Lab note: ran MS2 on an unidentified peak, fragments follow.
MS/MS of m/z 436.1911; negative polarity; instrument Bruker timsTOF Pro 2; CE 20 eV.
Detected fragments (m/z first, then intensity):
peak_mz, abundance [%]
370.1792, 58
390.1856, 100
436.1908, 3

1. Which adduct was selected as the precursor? [M+HCOO]-
2. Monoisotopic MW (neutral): 391.1932
3. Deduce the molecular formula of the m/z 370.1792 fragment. C18H21FN7O-
4. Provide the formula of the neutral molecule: C18H23F2N7O
5. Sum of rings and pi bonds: 10
6. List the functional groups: amide; pyrrolidine
7. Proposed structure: C12CCCC1(CNC(=O)C1(C)CC(F)(F)C1)CN(c1ccc3nnnn3n1)C2
